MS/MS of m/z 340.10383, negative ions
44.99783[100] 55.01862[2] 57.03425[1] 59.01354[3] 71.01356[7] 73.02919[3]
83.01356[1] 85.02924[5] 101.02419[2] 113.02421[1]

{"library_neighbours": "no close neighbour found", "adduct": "[M+HCOO]-", "formula": "C14H17NO6", "diagnostic_ions": "59.01354 = acetate or sugar cross-ring ion", "class": "Organic oxygen compounds > Organooxygen compounds > Carbohydrates and carbohydrate conjugates", "np_class": "Amino acids and Peptides; Amino acid glycosides", "name": "Prulaurasin", "smiles": "N#CC(OC1OC(CO)C(O)C(O)C1O)c1ccccc1", "reported_from": "Passiflora edulis, Sambucus nigra, among others", "instrument": "Orbitrap ID-X", "collision_energy": "NCE 60"}
